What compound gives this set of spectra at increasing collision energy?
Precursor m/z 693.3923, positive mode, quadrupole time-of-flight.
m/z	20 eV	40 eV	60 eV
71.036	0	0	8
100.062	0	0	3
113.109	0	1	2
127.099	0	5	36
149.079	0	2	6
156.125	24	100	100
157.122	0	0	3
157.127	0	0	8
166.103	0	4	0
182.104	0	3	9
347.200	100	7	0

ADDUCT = [2M+H]+
FRAGMENTS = 156.125 C6H14N5+; 127.099 C5H11N4+
FORMULA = C17H23FN6O
SMILES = CCCCn1nnnc1CNC(=O)NCC1(c2cccc(F)c2)CC1
